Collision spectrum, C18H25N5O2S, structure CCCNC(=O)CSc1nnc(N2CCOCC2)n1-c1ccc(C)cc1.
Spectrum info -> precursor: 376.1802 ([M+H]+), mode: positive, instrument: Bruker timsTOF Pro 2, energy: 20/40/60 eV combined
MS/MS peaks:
strong (>30%): 376.1808 168.0777 317.1070 114.0557
medium (5-30%): 214.1107 70.0292 203.1183 219.0709
